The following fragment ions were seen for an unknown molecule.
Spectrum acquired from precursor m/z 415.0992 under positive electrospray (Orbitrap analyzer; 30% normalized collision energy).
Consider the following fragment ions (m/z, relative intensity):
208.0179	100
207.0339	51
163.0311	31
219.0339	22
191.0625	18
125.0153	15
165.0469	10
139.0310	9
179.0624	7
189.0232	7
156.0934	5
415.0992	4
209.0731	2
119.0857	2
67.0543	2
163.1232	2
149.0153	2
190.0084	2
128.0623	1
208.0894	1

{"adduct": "[M+H]+", "neutral_mass": "414.0917", "precursor_ion": "C20H20ClN4O2S+", "fragments": "219.0339 C9H7N4OS+, 207.0339 C8H7N4OS+, 191.0625 C12H12Cl+, 163.0311 C10H8Cl+, 125.0153 C7H6Cl+", "formula": "C20H19ClN4O2S", "smiles": "c1cc(Cl)cc(C2(CNC(=O)c3csc(-c4cnccn4)n3)CCOCC2)c1"}
